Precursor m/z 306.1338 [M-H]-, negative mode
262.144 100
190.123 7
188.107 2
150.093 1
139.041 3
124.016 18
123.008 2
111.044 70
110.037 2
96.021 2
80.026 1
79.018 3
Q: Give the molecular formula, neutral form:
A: C16H21NO5
Q: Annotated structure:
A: COCc1ccc(C(=O)N2C(C(=O)O)CC3CCCCC32)o1
Q: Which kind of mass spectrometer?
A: Bruker timsTOF Pro 2
Q: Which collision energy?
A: 40 eV
Q: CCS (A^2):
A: 193.2
